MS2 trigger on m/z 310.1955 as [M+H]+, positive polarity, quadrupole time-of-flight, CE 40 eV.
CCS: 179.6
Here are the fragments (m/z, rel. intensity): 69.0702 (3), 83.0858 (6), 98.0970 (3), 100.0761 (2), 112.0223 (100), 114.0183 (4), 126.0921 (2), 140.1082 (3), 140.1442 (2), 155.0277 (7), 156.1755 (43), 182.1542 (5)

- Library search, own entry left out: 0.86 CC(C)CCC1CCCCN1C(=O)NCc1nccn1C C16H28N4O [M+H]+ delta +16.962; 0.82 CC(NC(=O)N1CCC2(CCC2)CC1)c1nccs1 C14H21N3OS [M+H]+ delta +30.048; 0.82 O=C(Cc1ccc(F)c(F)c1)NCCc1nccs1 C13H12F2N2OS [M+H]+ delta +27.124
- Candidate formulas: C11H22F3N7 (-2.1 ppm), C16H27N3OS (+2.4 ppm), C15H32ClNOS (-3.5 ppm), C12H27N3O6 (-5.7 ppm), C18H25F2NO (-7.1 ppm); 16 CHNOPSFCl formulas within 10 ppm
- State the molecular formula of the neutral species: C16H27N3OS
- Compound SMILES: CC(C)CC1(C)CCN(C(=O)NC(C)c2nccs2)CC1
- Proper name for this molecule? 4-methyl-4-(2-methylpropyl)-N-[1-(1,3-thiazol-2-yl)ethyl]piperidine-1-carboxamide
